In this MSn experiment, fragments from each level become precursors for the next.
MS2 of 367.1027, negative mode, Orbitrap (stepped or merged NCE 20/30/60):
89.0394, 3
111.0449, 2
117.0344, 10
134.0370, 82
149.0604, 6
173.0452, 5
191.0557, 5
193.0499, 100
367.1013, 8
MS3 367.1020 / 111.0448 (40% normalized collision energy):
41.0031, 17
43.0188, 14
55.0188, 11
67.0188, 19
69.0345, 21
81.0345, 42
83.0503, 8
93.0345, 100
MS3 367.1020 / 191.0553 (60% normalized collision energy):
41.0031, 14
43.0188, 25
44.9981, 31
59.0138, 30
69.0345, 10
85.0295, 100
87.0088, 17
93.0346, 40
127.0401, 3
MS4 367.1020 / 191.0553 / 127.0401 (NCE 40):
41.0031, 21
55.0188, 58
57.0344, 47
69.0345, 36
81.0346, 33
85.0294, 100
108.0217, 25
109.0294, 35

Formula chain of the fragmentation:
C17H19O9-, minus C11H12O7 gives C6H7O2-
C17H19O9-, minus C10H8O3 gives C7H11O6-, minus CH4O3 gives C6H7O3-
1. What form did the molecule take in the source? [M-H]-
2. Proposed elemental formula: C17H20O9
3. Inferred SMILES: COc1cc(C=CC(=O)OC2CC(O)(C(=O)O)CC(O)C2O)ccc1O
